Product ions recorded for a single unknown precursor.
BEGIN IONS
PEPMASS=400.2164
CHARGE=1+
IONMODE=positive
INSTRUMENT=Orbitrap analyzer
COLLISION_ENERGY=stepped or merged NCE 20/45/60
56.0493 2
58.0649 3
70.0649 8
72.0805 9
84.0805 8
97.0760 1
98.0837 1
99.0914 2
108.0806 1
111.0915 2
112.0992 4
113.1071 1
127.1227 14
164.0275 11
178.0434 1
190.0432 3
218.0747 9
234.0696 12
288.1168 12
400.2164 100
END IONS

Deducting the [M+H]+ adduct from the precursor gives 400.2164 - 1.0073 = 399.2091 Da.
Formula: C21H29N5OS, -0.4 ppm, RDBE 10 (one of 32 candidates at 5 ppm).
Breaking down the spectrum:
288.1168 C15H18N3OS+, loss of C6H12N2
234.0696 C11H12N3OS+, loss of C10H18N2
164.0275 C7H6N3S+, loss of C14H24N2O
127.1227 C7H15N2+, loss of C14H15N3OS
72.0805 C4H10N+, loss of C17H20N4OS
Fragment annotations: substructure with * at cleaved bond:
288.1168 *CC#CCOC1CCN(c2nc3cnccc3s2)CC1
234.0696 *OC1CCN(c2nc3cnccc3s2)CC1
127.1227 *CN1CCN(CC)CC1
Record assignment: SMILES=CCN1CCN(CC#CCOC2CCN(c3nc4cnccc4s3)CC2)CC1; formula=C21H29N5OS
